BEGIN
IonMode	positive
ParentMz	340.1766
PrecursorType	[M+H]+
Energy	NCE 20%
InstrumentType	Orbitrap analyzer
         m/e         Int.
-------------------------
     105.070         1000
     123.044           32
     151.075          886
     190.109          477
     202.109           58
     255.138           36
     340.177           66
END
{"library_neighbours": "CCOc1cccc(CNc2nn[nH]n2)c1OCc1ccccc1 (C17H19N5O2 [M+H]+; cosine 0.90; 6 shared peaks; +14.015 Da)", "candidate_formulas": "C14H26FNO7 (0.0 ppm), C18H21N5O2 (-0.6 ppm), C15H22FN5O3 (-4.0 ppm), C15H27F2NO3S (+4.0 ppm); 16 CHNOPSFCl formulas within 5 ppm", "formula": "C18H21N5O2", "precursor_ion": "C18H22N5O2+", "rdbe": "11", "name": "N-{3-ethoxy-2-[(4-methylbenzyl)oxy]benzyl}-2H-tetrazol-5-amine", "smiles": "CCOc1cccc(CNc2nn[nH]n2)c1OCc1ccc(C)cc1"}
